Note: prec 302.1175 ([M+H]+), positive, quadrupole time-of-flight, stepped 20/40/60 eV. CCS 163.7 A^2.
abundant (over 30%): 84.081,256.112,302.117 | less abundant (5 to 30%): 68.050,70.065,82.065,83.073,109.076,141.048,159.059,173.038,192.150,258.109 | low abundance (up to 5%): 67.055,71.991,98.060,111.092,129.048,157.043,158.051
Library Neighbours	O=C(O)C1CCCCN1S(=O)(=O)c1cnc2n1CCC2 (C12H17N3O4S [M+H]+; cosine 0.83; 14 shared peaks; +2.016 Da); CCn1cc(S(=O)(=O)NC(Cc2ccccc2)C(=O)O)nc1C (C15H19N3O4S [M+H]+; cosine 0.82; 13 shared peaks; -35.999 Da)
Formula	C12H19N3O4S
Precursor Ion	C12H20N3O4S+
Diagnostic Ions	70.065 = pyrrolinium (proline/pyrrolidine immonium)
Smiles	CC(C)c1nc(S(=O)(=O)N2C(C)CCC2C(=O)O)c[nH]1
